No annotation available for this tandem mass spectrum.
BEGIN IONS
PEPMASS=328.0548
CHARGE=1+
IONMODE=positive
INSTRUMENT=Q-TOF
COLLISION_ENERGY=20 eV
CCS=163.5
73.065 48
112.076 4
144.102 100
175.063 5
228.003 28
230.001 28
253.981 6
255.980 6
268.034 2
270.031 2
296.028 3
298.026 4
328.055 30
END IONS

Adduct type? [M+H]+. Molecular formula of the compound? C14H18BrNO3. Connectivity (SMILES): CCC(OC)C(=O)N1CCOc2ccc(Br)cc2C1.
